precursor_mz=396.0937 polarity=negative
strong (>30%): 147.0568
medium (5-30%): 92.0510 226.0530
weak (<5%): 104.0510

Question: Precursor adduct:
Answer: [M-H]-
Question: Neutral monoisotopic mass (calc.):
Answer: 397.0993
Question: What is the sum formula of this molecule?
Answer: C21H17ClFN3O2
Question: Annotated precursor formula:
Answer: C21H16ClFN3O2-
Question: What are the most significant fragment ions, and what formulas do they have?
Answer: 147.0568 C8H7N2O-; 92.0510 C6H6N-
Question: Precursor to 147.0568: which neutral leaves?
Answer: C13H9ClFNO
Question: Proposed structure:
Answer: Cc1ccc(NC(=O)Nc2ccccc2)cc1NC(=O)c1ccc(F)cc1Cl
Question: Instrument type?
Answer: Bruker timsTOF Pro 2
Question: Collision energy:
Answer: 60 eV
Question: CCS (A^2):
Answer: 192.7
